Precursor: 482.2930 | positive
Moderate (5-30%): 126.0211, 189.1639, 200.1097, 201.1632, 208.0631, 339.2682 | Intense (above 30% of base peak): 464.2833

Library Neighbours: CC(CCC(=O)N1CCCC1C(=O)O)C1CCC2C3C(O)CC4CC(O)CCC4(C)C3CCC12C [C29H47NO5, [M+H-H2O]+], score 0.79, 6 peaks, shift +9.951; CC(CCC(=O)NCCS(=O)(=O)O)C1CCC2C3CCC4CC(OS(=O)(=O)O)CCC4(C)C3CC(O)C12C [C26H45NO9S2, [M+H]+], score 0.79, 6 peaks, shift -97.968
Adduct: [M+H-H2O]+
Formula: C26H45NO6S
Np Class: Terpenoids; Steroids; Cholane steroids
Smiles: CC(CCC(=O)NCCS(=O)(=O)O)C1CCC2C3C(O)CC4CC(O)CCC4(C)C3CCC12C
Reported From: Homo sapiens
Instrument: Orbitrap ID-X
Collision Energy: NCE 15%
